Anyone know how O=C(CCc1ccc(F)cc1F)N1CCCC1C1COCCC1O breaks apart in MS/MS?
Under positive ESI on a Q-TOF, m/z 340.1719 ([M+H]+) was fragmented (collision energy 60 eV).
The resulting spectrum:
[70.0662:31]
[79.0553:8]
[82.0666:5]
[84.0818:4]
[91.0545:6]
[94.0659:4]
[95.0737:4]
[101.0393:21]
[108.0815:8]
[109.0894:5]
[110.0968:8]
[120.0817:6]
[121.0454:34]
[121.0885:4]
[124.1132:27]
[127.0363:100]
[134.0974:9]
[136.1125:9]
[141.0522:38]
[154.1235:13]
